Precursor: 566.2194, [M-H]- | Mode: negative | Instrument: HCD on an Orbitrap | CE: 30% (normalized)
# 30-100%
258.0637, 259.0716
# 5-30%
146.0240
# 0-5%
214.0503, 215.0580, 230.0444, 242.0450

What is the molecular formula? C32H30FN5O4
Determine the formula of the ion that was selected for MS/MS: C32H29FN5O4-
For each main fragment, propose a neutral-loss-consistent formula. 259.0716 C13H11N2O4-, 214.0503 C12H8NO3-, 146.0240 C8H4NO2-
Which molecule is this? Mezigdomide
Canonical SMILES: N#Cc1ccc(N2CCN(Cc3ccc(COc4cccc5c4CN(C4CCC(=O)NC4=O)C5=O)cc3)CC2)c(F)c1
